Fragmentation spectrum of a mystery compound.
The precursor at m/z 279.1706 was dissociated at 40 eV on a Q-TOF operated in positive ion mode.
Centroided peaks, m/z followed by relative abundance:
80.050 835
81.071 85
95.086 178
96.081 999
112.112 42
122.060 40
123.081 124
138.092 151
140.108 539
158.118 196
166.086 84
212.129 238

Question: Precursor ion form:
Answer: [M+H]+
Question: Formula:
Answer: C15H22N2O3
Question: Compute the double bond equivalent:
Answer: 6
Question: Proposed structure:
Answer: O=C(O)CCC1CCCN(C(=O)CCn2cccc2)C1
